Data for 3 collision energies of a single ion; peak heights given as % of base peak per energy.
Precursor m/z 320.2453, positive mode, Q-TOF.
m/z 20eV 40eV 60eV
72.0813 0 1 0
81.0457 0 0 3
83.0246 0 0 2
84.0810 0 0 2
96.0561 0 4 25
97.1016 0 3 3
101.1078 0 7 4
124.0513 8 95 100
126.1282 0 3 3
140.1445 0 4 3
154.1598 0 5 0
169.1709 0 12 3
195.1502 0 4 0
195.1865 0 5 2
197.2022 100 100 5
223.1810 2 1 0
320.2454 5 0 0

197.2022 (C12H25N2+) rules the low-energy spectrum, and 124.0513 (C5H6N3O+) rules the high-energy one.
What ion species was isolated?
[M+H]+
Which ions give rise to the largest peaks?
197.2022 C12H25N2+, 169.1709 C10H21N2+, 124.0513 C5H6N3O+, 96.0561 C4H6N3+
Neutral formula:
C17H29N5O
Please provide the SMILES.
Cn1ccc(NC(=O)N2CCCN(CC3CCCCC3)CC2)n1
So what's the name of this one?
4-(cyclohexylmethyl)-N-(1-methyl-1H-pyrazol-3-yl)-1,4-diazepane-1-carboxamide
